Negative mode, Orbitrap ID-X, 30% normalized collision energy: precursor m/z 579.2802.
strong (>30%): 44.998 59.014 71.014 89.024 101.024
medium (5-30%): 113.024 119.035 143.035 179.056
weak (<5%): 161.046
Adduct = [M+HCOO]-
Formula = C29H42O9
Fragments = 179.056 C6H11O6-, 119.035 C4H7O4-, 113.024 C5H5O3-, 101.024 C4H5O3-, 89.024 C3H5O3-, 71.014 C3H3O2-, 59.014 C2H3O2-, 44.998 CHO2-
Diagnostic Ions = 113.024 = hexuronic-acid or hexose ring fragment; 59.014 = acetate or sugar cross-ring ion
Smiles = C1CC2(C)C(=CCC3C2CCC2(C)C(C4=CC(=O)OC4)CCC32O)CC1OC1OC(CO)C(O)C(O)C1O
